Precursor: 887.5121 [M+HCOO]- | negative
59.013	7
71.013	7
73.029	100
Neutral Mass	842.5140
Formula	C43H74N2O14
Diagnostic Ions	59.013 = acetate or sugar cross-ring ion
Smiles	O=CCC1CC(C)C(OC2CCC(N(C)C)C(C)O2)C=CC=CCC(C)OC(=O)CC(O)C(OC)C1OC1OC(C)C(OC2CC(C)(O)C(O)C(C)O2)C(N(C)C)C1O
Name	Spiramycin
Main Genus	Streptomyces
Instrument	Orbitrap ID-X
Collision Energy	60% (normalized)
